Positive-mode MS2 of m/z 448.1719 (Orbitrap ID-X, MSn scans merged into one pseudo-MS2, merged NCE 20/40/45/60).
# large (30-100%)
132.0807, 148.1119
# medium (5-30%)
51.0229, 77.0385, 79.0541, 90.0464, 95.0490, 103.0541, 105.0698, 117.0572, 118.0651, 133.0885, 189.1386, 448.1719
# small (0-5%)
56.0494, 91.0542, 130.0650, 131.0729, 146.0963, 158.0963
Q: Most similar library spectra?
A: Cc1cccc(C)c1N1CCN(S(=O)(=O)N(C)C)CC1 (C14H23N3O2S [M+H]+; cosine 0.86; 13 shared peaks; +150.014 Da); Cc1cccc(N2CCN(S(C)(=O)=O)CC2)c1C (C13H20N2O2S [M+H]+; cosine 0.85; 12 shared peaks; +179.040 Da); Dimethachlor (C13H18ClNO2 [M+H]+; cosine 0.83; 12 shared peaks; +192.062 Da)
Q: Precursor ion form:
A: [M+H]+
Q: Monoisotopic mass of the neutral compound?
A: 447.1650
Q: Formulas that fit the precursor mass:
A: C19H25ClF3N5O2 (-0.6 ppm), C22H29N3O3S2 (-0.9 ppm), C16H28F3N3O6S (-1.0 ppm), C16H27Cl2N9O2 (-4.1 ppm); 97 CHNOPSFCl formulas within 5 ppm
Q: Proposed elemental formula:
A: C22H29N3O3S2
Q: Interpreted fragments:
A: 189.1386 C12H17N2+; 148.1119 C10H14N+; 133.0885 C9H11N+; 132.0807 C9H10N+; 117.0572 C8H7N+; 105.0698 C8H9+; 77.0385 C6H5+; 51.0229 C4H3+
Q: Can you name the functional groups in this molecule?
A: amide, aniline nitrogen, sulfonamide, benzene ring, piperazine, thiophene
Q: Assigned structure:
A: O=S(=O)(c1cc2c(s1)CCN(C(=O)CC)C2)N1CCN(c2cc(C)ccc2C)CC1
Q: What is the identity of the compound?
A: 1-(2-{[4-(2,5-DIMETHYLPHENYL)PIPERAZIN-1-YL]SULFONYL}-4H,5H,6H,7H-THIENO[3,2-C]PYRIDIN-5-YL)PROPAN-1-ONE
